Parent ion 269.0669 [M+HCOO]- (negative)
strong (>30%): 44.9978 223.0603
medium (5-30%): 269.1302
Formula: C11H12O5
Fragments: 223.0603 C11H11O5-; 44.9978 CHO2-
Neutral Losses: CH2O2 (formic acid from the adduct) to 223.0603
Rdbe: 6
Class: Organoheterocyclic compounds > Benzopyrans > 2-benzopyrans
Groups: lactone; phenol; alcohol; methoxy; benzene ring
Smiles: COc1cc(O)c2c(c1)C(O)C(C)OC2=O
Instrument: Orbitrap ID-X
Collision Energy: NCE 15
